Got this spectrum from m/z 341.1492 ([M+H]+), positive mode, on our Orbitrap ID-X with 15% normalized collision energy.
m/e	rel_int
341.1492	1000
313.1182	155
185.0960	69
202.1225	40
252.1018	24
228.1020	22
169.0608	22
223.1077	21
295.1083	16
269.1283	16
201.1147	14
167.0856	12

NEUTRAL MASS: 340.1423
FORMULA: C19H20N2O4
FRAGMENTS: 313.1182 C17H17N2O4+, 202.1225 C13H16NO+, 185.0960 C13H13O+
SMILES: CCOc1nc(C(=O)N2CCCC3(C=Cc4ccccc4O3)C2)co1
